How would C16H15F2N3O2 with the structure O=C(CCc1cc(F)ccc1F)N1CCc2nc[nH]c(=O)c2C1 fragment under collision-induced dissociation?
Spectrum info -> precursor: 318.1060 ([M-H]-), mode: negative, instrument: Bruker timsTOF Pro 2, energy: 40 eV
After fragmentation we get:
High (>30%): 121.0409 [C6H5N2O-]
Mid (5-30%): 150.0678 [C7H8N3O-]; 162.0359 [C9H5FNO-]; 164.0521 [C9H7FNO-]
Low (<5%): 123.0565 [C6H7N2O-]; 146.0415 [C9H5FN-]; 318.1047 [C16H14F2N3O2-]
